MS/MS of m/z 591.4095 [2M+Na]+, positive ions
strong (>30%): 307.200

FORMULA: C15H28N2O3
FRAGMENTS: 307.200 C15H28N2NaO3+
RDBE: 3
INSTRUMENT: Bruker timsTOF Pro 2
COLLISION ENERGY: 40 eV
CCS: 235.6
